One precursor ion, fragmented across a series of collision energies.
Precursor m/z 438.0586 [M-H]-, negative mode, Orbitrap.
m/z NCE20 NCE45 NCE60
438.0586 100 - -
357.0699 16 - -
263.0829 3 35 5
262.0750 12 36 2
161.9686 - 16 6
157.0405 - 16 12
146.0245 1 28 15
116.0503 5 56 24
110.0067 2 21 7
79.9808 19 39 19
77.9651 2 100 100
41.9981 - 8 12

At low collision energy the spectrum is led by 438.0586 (C21H16N3O4S2-); at high energy, 77.9651 (NO2S-) takes over.
{"formula": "C21H17N3O4S2", "smiles": "NS(=O)(=O)c1ccc(CNC(=O)c2ccccc2-c2ncc(-c3ccccc3)o2)s1"}
